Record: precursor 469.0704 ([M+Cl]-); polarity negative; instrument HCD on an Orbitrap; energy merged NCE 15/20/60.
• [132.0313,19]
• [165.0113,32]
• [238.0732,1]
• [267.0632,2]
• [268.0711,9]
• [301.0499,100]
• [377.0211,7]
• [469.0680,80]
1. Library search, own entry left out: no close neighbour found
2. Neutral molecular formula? C17H18N6O6S
3. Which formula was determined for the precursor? C17H18ClN6O6S-
4. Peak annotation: 132.0313 C5H2N5-
5. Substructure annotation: alcohol, nitro, thioether, benzene ring, imidazole, pyrimidine
6. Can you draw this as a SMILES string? Nc1nc(SCc2ccc([N+](=O)[O-])cc2)c2ncn(C3OC(CO)C(O)C3O)c2n1
7. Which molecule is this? NBTGR
